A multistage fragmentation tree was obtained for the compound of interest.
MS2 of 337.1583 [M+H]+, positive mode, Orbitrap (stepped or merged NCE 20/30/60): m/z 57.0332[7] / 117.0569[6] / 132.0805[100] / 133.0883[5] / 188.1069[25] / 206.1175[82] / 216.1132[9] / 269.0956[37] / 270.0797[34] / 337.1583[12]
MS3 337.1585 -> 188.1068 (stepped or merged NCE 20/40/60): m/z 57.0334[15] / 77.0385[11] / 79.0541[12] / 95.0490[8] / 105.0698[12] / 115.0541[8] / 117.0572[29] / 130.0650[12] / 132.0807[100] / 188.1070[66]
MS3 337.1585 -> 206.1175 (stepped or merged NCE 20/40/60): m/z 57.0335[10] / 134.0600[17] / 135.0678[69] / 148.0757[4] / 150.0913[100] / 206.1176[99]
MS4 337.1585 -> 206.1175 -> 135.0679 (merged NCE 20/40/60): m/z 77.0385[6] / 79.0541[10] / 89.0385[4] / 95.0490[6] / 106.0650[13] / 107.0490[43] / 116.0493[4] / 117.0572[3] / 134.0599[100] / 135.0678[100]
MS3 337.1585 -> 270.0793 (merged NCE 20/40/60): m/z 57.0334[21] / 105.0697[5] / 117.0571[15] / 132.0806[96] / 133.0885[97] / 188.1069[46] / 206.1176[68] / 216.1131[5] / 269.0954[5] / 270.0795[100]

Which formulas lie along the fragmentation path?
C17H25N2O3S+ -(C5H11NO2S)-> C12H14NO+
Based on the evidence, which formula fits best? C17H24N2O3S. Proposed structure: C(C)C(=O)N1CCc2cc(C)c(S(=O)(=O)NC3CCCC3)cc21. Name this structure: N-CYCLOPENTYL-5-METHYL-1-PROPANOYL-2,3-DIHYDRO-1H-INDOLE-6-SULFONAMIDE.
